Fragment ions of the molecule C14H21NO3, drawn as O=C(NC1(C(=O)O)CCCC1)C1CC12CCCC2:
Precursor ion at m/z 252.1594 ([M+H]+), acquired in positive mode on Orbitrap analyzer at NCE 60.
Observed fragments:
53.039 3 C4H5+
55.018 100 C3H3O+
55.054 4 C4H7+
67.054 23 C5H7+
79.054 14 C6H7+
81.033 4 C5H5O+
81.070 5 C6H9+
84.081 21 C5H10N+
93.070 3 C7H9+
95.086 17 C7H11+
105.070 4 C8H9+
123.081 4 C8H11O+
